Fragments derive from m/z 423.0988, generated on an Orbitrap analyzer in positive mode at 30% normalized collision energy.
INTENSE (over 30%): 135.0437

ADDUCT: [M+H]+
NEUTRAL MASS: 422.0912
FORMULA: C20H17F3N2O3S
FRAGMENTS: 135.0437 C8H7O2+
DIAGNOSTIC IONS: 135.0437 = methylenedioxybenzyl or methoxybenzoyl
RDBE: 12
GROUPS: alcohol, thioether, benzene ring, imidazole, trifluoromethyl
SMILES: OCc1cnc(SCc2cccc(C(F)(F)F)c2)n1Cc1ccc2c(c1)OCO2
